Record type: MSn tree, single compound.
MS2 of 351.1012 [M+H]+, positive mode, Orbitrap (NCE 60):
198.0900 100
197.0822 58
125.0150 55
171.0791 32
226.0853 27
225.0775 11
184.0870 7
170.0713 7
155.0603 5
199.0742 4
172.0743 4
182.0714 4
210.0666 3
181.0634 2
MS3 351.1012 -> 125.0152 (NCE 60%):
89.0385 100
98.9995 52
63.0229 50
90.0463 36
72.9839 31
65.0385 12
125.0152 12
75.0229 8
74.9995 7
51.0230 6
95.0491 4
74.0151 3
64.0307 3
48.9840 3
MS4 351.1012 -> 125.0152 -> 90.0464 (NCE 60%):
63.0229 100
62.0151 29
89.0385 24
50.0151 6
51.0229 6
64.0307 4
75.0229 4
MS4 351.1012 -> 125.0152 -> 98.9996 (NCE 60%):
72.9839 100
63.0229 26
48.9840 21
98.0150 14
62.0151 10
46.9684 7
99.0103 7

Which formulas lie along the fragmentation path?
C19H16ClN4O+ -(C12H10N4O)-> C7H6Cl+ -(Cl)-> C7H6+
C19H16ClN4O+ -(C12H10N4O)-> C7H6Cl+ -(C2H2)-> C5H4Cl+
1. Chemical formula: C19H15ClN4O
2. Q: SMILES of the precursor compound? [nH]1nc(N)c2ccc(-c3ccc(=O)n(Cc4cccc(Cl)c4)c3)cc12
